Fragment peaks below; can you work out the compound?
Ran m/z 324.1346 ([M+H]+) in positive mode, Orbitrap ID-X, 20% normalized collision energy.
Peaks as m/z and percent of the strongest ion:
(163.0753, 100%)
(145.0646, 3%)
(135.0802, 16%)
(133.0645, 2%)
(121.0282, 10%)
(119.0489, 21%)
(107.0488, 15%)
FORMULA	C18H17N3O3
SMILES	CCCOc1ccccc1C(=O)Nc1nonc1-c1ccccc1
